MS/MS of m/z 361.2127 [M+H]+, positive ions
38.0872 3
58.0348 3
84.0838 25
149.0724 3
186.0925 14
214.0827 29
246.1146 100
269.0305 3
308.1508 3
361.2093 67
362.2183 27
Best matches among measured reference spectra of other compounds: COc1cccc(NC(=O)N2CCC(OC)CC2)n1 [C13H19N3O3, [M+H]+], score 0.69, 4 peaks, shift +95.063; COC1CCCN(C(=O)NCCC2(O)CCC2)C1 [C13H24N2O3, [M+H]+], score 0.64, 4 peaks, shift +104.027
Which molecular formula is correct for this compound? C20H28N2O4
Contained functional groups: ester, amide, methoxy, tertiary amine, benzene ring, morpholine, pyrrolidine
Annotated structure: COC(=O)C1CCCN1C(=O)c1ccc(CN2CC(C)OC(C)C2)cc1
Instrument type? Bruker timsTOF Pro 2
Energy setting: stepped 20/40/60 eV
Collision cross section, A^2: 191.3
